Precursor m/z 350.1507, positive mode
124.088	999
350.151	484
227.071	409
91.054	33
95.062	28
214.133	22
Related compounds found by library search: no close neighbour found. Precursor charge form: [M+H]+. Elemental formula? C20H19N3O3. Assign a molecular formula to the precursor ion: C20H20N3O3+. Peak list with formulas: 227.071 C14H11O3+, 124.088 C6H10N3+, 91.054 C7H7+. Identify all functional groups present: amide, phenol, benzene ring, pyrazole. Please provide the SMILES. O=C(c1cc(OCc2ccccc2)ccc1O)N1CCc2[nH]ncc2C1. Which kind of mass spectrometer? Bruker timsTOF Pro 2. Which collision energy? 20 eV. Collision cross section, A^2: 182.6.
